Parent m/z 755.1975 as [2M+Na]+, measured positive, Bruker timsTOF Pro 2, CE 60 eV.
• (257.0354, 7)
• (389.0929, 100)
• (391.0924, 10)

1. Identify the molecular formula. C20H18N2O3S
2. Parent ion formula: C40H36N4NaO6S2+
3. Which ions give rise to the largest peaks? 389.0929 C20H18N2NaO3S+, 257.0354 C11H10N2NaO2S+
4. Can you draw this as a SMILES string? COc1ccc(-c2nc(C(=O)NC3CCOc4ccccc43)cs2)cc1
